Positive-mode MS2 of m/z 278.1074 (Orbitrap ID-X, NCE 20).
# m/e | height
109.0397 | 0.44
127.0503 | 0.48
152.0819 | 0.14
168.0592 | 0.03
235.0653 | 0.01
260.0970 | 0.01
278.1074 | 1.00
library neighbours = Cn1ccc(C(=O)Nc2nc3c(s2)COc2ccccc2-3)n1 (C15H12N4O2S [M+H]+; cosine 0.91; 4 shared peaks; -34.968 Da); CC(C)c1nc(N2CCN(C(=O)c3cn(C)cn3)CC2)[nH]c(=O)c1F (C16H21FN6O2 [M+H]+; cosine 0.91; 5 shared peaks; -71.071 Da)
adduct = [M+H]+
formula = C12H15N5OS
smiles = n1c(C(=O)N2CCN(c3nccs3)CC2)ccn1C
